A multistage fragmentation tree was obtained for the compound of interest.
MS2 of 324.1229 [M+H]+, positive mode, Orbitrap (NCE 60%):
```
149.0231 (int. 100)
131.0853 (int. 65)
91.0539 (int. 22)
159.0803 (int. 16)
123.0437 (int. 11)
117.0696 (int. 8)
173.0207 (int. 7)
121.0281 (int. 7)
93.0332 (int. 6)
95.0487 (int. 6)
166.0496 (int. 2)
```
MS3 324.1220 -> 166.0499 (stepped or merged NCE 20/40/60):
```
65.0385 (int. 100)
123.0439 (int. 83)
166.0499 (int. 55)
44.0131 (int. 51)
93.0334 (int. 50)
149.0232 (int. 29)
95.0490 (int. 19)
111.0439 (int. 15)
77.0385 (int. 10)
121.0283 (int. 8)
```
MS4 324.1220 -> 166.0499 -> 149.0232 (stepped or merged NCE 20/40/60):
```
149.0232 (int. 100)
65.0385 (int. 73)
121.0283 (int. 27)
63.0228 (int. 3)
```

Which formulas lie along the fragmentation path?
C19H18NO4+ -(C11H10O)-> C8H8NO3+ -(H3N)-> C8H5O3+
formula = C19H17NO4
smiles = CC(Cc1cc2ccccc2o1)NC(=O)c1ccc2c(c1)OCO2
